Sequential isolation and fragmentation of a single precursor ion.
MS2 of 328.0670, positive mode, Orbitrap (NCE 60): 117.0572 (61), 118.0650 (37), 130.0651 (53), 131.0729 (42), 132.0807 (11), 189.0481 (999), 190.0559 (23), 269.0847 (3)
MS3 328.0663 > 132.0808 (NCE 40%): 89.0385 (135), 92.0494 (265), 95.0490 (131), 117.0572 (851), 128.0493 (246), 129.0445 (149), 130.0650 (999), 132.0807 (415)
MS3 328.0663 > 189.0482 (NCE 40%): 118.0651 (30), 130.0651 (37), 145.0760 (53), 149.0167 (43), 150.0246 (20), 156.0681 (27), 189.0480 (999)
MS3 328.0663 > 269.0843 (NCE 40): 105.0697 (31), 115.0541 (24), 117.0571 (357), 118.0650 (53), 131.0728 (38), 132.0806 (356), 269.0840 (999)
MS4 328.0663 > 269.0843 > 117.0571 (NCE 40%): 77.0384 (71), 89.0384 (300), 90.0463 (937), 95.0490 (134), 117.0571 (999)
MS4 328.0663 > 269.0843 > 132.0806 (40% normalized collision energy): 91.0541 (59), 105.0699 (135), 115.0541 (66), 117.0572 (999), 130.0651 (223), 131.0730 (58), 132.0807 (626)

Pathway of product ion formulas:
C17H15ClN3S+ -(C7H6ClN)-> C10H9N2S+
C17H15ClN3S+ -(CHNS)-> C16H14ClN2+
- Fragmented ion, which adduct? [M+H]+
- Formula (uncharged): C17H14ClN3S
- Proposed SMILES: Cc1csc(=NN=Cc2ccccc2Cl)n1-c1ccccc1
